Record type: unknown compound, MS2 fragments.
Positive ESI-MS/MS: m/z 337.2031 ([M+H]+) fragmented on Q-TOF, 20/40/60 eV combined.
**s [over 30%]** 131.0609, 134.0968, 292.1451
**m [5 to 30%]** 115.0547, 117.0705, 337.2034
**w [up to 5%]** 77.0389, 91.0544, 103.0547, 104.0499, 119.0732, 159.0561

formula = C20H24N4O
smiles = CC(NC(=O)Cc1ccc2cn[nH]c2c1)C(c1ccccc1)N(C)C
